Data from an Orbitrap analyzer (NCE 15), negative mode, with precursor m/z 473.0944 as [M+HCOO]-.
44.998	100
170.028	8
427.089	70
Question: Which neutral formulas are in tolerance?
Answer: C19H15F2N6O2P (0.0 ppm), C22H21ClN2O3S (+0.1 ppm), C17H21ClF4N2O2S (+3.2 ppm), C19H20Cl2F2N4O (-4.7 ppm); 144 CHNOPSFCl formulas within 5 ppm
Question: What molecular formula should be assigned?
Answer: C22H21ClN2O3S
Question: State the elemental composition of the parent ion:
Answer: C23H22ClN2O5S-
Question: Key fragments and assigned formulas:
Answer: 427.089 C22H20ClN2O3S-; 170.028 C7H8NO2S-
Question: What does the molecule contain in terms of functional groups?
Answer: amide; aniline nitrogen; sulfonamide; benzene ring; aryl chloride
Question: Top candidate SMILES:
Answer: CS(=O)(=O)N(Cc1ccc(C(=O)NCc2ccccc2Cl)cc1)c1ccccc1
Question: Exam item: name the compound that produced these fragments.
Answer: N-(2-chlorobenzyl)-4-{[(methylsulfonyl)anilino]methyl}benzamide
